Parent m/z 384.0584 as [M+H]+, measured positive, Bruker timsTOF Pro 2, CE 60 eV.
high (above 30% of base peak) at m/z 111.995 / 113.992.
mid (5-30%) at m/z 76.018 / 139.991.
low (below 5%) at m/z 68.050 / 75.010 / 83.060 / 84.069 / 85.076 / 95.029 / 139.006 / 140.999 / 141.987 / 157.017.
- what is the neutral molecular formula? C16H15ClFN3O3S
- Give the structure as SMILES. O=C(c1cc(Cl)ccn1)N1CCN(S(=O)(=O)c2ccccc2F)CC1
